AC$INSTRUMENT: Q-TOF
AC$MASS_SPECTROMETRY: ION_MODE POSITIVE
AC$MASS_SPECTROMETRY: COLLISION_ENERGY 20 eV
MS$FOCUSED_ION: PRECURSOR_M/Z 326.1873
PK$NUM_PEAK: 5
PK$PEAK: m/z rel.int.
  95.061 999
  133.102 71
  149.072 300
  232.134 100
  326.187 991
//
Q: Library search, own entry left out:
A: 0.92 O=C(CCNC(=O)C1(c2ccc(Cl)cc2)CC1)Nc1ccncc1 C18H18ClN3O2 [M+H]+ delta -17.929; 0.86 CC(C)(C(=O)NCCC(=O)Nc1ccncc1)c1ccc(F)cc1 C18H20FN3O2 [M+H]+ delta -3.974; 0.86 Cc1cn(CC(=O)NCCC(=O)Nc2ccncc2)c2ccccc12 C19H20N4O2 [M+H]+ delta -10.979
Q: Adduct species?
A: [M+H]+
Q: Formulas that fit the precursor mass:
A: C19H23N3O2 (+3.1 ppm), C16H27ClF3N (+5.0 ppm), C15H29ClFNO3 (-6.1 ppm), C16H24F5N (-8.8 ppm), C12H28FN5S2 (+9.2 ppm); 27 CHNOPSFCl formulas within 10 ppm
Q: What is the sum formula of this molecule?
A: C19H23N3O2
Q: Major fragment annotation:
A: 232.134 C14H18NO2+; 149.072 C8H9N2O+; 133.102 C10H13+; 95.061 C5H7N2+
Q: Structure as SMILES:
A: c1cc(C)ccc1C(C)(C)C(=O)NCCC(=O)Nc1ccncc1
